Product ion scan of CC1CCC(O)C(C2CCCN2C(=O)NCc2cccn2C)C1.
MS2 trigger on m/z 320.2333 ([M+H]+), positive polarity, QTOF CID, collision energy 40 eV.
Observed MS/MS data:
+ (<5%)	93.0577 [C6H7N+] 121.1016 [C9H13+] 125.0715 [C6H9N2O+] 184.1703 [C11H22NO+] 221.1656 [C13H21N2O+]
++ (5-30%)	70.0659 [C4H8N+] 81.0707 [C6H9+] 93.0702 [C7H9+] 95.0861 [C7H11+] 107.0858 [C8H11+] 149.1329 [C11H17+] 164.1439 [C11H18N+] 166.1598 [C11H20N+] 192.1388 [C12H18NO+] 210.1494 [C12H20NO2+]
+++ (>30%)	94.0654 [C6H8N+] 114.0554
